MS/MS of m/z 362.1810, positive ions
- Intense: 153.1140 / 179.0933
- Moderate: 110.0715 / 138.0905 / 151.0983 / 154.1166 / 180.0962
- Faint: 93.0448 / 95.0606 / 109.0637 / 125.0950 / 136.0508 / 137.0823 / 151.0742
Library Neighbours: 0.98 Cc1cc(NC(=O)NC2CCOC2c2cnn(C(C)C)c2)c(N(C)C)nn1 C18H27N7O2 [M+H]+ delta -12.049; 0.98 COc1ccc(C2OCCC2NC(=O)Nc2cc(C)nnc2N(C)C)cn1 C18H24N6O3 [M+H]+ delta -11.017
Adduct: [M+H]+
Candidate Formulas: C15H22F3N5O2 (+3.2 ppm), C17H23N5O4 (-3.5 ppm), C13H30F2N3O2PS (-7.5 ppm); 53 CHNOPSFCl formulas within 10 ppm
Formula: C15H22F3N5O2
Fragments: 153.1140 C7H13N4+, 151.0983 C7H11N4+, 136.0508 C6H6N3O+, 110.0715 C5H8N3+, 93.0448 C5H5N2+
Groups: urea; trifluoromethyl
Smiles: Cc1cc(NC(=O)NC(CC2CCCO2)C(F)(F)F)c(N(C)C)nn1
Name: 1-[3-(dimethylamino)-6-methylpyridazin-4-yl]-3-[1,1,1-trifluoro-3-(oxolan-2-yl)propan-2-yl]urea
Instrument: Bruker timsTOF Pro 2
Collision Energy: 40 eV
Ccs: 183.9
